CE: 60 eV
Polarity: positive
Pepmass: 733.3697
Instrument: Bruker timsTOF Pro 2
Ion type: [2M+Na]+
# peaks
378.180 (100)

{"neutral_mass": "355.1896", "formula": "C20H25N3O3", "fragments": "378.180 C20H25N3NaO3+"}
